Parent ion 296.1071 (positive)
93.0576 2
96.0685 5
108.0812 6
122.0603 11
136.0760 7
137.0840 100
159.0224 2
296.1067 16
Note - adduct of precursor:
[M+H]+
Neutral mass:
295.0991
Provide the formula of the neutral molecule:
C13H17N3O3S
Top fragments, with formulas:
137.0840 C8H11NO+; 136.0760 C8H10NO+; 122.0603 C7H8NO+
Neutral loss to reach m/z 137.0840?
C5H7N2O2S
Which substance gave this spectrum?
N-(2-methoxy-5-methylphenyl)-1,3-dimethyl-1H-pyrazole-4-sulfonamide
In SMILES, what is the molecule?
n1(C)cc(S(=O)(=O)Nc2cc(C)ccc2OC)c(C)n1
MS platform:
Bruker timsTOF Pro 2
CE:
20 eV
CCS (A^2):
166.4
